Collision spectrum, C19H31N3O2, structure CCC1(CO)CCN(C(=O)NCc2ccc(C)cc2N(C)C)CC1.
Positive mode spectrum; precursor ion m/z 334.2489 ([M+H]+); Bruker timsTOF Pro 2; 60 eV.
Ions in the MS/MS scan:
mz,intensity,formula
77.039,10,C6H5+
79.055,12,C6H7+
91.055,7,C7H7+
103.055,8,C8H7+
105.070,29,C8H9+
118.066,17,C8H8N+
121.089,22,C8H11N+
132.081,51,C9H10N+
133.089,29,C9H11N+
136.113,6,C9H14N+
148.113,100,C10H14N+
